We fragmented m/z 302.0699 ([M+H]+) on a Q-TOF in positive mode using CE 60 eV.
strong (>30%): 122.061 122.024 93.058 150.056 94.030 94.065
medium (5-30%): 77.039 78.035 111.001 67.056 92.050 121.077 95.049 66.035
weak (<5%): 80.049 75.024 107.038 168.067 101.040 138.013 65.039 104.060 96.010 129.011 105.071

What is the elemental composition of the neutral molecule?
C15H12ClN3O2
Propose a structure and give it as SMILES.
Clc1cccc(-c2noc(-c3coc(C4CCC4)n3)n2)c1
